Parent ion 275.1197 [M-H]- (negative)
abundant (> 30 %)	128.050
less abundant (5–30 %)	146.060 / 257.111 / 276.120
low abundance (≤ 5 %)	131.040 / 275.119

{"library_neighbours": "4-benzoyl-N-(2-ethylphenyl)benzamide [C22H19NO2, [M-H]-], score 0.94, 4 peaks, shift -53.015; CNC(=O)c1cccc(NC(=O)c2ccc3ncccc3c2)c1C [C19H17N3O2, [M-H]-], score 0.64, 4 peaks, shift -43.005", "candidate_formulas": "C10H18ClFN6 (+1.5 ppm), C18H16N2O (+2.6 ppm), C7H19ClF2N6O (-2.6 ppm); 21 CHNOPSFCl formulas within 10 ppm", "formula": "C18H16N2O", "precursor_ion": "C18H15N2O-", "fragments": "257.111 C18H13N2-; 146.060 C9H8NO-; 128.050 C9H6N-", "groups": "amide, benzene ring, pyridine", "name": "N-(2,5-dimethylphenyl)quinoline-6-carboxamide", "smiles": "Cc1ccc(C)c(NC(=O)c2ccc3ncccc3c2)c1", "instrument": "Bruker timsTOF Pro 2", "collision_energy": "40 eV", "ccs": "170.6"}
